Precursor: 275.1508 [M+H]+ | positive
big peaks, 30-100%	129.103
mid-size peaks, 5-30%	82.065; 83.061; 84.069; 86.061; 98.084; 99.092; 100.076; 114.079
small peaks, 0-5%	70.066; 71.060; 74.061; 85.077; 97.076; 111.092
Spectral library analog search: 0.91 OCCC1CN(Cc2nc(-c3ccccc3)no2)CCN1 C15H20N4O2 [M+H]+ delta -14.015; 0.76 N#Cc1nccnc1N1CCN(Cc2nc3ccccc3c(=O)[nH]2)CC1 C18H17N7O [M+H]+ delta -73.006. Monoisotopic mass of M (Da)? 274.1430. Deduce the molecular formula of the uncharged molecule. C14H18N4O2. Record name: {1-[(3-phenyl-1,2,4-oxadiazol-5-yl)methyl]piperazin-2-yl}methanol. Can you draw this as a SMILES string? OCC1CNCCN1Cc1nc(-c2ccccc2)no1. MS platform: Bruker timsTOF Pro 2. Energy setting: 40 eV. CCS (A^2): 168.6.
